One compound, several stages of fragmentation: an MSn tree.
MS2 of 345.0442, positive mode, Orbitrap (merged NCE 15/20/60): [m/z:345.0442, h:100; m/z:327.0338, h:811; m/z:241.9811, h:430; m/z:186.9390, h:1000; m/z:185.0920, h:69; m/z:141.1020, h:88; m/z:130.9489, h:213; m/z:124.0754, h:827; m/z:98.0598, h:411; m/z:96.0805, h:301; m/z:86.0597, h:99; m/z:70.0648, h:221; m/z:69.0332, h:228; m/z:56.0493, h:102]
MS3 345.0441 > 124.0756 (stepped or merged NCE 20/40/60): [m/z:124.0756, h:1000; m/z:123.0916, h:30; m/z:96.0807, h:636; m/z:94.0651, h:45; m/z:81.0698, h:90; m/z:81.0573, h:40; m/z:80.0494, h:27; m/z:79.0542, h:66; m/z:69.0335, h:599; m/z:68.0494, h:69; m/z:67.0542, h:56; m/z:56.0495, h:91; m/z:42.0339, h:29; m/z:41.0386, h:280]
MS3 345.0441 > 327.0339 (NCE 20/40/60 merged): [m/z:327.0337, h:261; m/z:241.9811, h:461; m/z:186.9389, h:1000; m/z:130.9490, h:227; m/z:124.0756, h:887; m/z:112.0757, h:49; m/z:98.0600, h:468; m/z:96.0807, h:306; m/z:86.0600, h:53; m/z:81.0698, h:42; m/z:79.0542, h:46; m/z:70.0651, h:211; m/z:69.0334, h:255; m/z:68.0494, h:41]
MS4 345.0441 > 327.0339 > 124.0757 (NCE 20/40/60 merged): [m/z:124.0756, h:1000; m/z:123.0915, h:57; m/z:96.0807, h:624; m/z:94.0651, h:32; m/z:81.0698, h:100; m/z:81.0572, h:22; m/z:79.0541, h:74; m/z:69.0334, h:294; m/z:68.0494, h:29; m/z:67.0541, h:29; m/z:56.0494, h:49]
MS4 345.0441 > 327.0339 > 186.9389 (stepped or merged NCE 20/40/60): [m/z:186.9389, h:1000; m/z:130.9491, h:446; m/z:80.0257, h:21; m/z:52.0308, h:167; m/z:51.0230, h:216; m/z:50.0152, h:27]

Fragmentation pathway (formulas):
C13H18BrN2O4+ -(C6H8BrNO3)-> C7H10NO+
C13H18BrN2O4+ -(H2O)-> C13H16BrN2O3+ -(C6H6BrNO2)-> C7H10NO+
C13H18BrN2O4+ -(H2O)-> C13H16BrN2O3+ -(C7H12N2O)-> C6H4BrO2+
1. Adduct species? [M+H]+
2. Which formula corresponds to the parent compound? C13H17BrN2O4
3. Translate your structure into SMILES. OC(CNC(=O)c1cc(C)c(Br)o1)CN1CCCC1=O
